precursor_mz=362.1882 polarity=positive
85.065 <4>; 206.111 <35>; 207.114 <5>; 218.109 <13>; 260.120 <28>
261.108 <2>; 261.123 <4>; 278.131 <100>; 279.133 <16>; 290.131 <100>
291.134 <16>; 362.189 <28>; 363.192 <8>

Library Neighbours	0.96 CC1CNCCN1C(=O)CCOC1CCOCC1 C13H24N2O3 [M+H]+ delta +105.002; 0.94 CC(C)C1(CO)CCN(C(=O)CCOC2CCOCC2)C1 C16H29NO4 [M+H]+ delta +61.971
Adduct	[M+H]+
Neutral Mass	361.1802
Formula	C19H24FN3O3
Precursor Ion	C19H25FN3O3+
Fragments	290.131 C15H17FN3O2+; 278.131 C14H17FN3O2+; 260.120 C14H15FN3O+; 218.109 C12H13FN3+; 206.111 C11H13FN3+; 85.065 C5H9O+
Rdbe	9
Smiles	N#Cc1c(F)cccc1N1CCN(C(=O)CCOC2CCOCC2)CC1
Instrument	Bruker timsTOF Pro 2
Collision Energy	20 eV
Ccs	189.1
